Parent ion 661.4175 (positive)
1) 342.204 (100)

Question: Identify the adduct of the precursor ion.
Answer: [2M+Na]+
Question: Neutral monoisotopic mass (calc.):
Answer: 319.2147
Question: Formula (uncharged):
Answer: C19H29NO3
Question: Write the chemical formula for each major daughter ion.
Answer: 342.204 C19H29NNaO3+
Question: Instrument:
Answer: Bruker timsTOF Pro 2
Question: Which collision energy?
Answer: 40 eV
Question: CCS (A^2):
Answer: 251.5
